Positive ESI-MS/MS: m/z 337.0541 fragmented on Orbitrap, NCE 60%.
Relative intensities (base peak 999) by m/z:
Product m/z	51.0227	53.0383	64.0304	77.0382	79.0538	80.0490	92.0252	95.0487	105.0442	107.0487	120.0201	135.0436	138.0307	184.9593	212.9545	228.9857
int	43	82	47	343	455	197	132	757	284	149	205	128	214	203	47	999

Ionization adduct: [M+H]+. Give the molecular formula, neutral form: C15H17BrN2O2. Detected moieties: methoxy, secondary amine, benzene ring, pyridine, aryl bromide. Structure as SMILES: COc1cc(CNCc2ccncc2)cc(Br)c1OC.
